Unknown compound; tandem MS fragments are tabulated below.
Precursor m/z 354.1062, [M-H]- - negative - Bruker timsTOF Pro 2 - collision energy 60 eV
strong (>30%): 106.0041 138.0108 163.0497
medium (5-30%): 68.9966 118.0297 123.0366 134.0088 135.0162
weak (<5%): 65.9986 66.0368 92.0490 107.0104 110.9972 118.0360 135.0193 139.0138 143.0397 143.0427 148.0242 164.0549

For [M-H]- the neutral molecule weighs 354.1062 + 1.0073 = 355.1135.
Elemental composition C16H16F3N3O3 (-2.5 ppm, RDBE 9), picked from 86 formulas within 10 ppm.
Working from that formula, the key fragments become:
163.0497 C6H6F3N2-, loss of C10H9NO3
135.0162 C4H2F3N2-, loss of C12H13NO3
123.0366 C6H4FN2-, loss of C10H11F2NO3
118.0297 C7H4NO-, loss of C9H11F3N2O2
68.9966 CF3-, loss of C15H15N3O3
Substructure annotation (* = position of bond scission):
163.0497 *c1cnn(CC)c1C(F)(F)F
135.0162 *c1cnn(*)c1C(F)(F)F
118.0297 *C(=O)Nc1ccc(*)cc1
68.9966 *C(F)(F)F
These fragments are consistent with 3-{4-[1-ethyl-5-(trifluoromethyl)-1H-pyrazole-4-amido]phenyl}propanoic acid, C16H16F3N3O3 (CCn1ncc(C(=O)Nc2ccc(CCC(=O)O)cc2)c1C(F)(F)F).
